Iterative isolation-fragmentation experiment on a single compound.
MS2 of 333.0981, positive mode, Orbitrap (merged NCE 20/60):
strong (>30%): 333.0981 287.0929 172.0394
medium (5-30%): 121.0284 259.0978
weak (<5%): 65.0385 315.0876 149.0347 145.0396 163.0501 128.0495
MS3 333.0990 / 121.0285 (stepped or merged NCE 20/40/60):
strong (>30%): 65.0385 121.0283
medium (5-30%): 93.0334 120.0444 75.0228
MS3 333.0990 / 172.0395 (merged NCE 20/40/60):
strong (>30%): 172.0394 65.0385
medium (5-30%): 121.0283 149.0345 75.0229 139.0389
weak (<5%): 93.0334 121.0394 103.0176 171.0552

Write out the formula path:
C18H13N4O3+, minus C11H8N4O gives C7H5O2+
adduct	[M+H-H2O]+
formula	C18H14N4O4
name	Bisanilinopyrimidine, 3q
smiles	O=C(O)c1cccc(Nc2nccc(Nc3ccccc3C(=O)O)n2)c1
